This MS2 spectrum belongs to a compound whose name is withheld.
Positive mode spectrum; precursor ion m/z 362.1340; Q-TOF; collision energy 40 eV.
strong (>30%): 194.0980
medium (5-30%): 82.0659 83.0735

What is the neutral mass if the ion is [M+H]+? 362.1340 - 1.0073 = 361.1267 Da.
Only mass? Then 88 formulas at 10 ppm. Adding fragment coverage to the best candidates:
C11H20FN9S2 0.0 ppm, 100%
C26H16FN +0.1 ppm, 100%
C16H14F3N7 +1.2 ppm, 100%
C17H19N3O6 -1.8 ppm, 100%
C18H20FN3O2S +1.9 ppm, 100%
Tied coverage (C18H20FN3O2S / C26H16FN). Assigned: C18H20FN3O2S | +1.9 ppm | RDBE 10
Fragment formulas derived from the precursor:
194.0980 C11H13FNO+, loss of C7H8N2OS
83.0735 C5H9N+, loss of C13H12FN2O2S
82.0659 C5H8N+, loss of C13H13FN2O2S
Substructures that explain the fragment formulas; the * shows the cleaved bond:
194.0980 *CN1CCC(Oc2cccc(F)c2)C1
83.0735 *CN1CCC(*)C1
82.0659 *CN1CCC(*)C1
Everything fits O=C(CN1CCC(Oc2cccc(F)c2)C1)Nc1nc2c(s1)CCC2, a C18H20FN3O2S molecule.
